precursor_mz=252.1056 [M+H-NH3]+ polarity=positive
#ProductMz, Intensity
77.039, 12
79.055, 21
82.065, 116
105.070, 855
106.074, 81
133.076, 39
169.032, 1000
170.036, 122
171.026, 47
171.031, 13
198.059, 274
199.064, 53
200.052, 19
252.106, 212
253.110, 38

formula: C13H20N2O2S
groups: primary amine, sulfonamide, benzene ring, piperidine
smiles: Cc1ccc(S(=O)(=O)N2CCC(N)CC2)c(C)c1
instrument: Bruker timsTOF Pro 2
collision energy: 20 eV
ccs: 150.7
